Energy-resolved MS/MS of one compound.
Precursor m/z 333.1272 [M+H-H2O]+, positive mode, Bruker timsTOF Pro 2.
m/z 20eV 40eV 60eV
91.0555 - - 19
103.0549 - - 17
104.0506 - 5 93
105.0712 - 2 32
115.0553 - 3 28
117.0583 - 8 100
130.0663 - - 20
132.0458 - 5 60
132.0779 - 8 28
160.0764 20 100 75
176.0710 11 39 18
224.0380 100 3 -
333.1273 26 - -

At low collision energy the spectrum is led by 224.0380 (C10H10NO3S+); at high energy, 117.0583 (C8H7N+) takes over.
1. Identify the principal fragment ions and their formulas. 224.0380 C10H10NO3S+, 160.0764 C10H10NO+, 132.0458 C8H6NO+, 130.0663 C9H8N+, 117.0583 C8H7N+, 115.0553 C9H7+, 104.0506 C7H6N+, 103.0549 C8H7+
2. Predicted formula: C17H22N2O4S
3. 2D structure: O=C1CCCN1c1ccc(S(=O)(=O)N2CCC(O)(C3CC3)C2)cc1
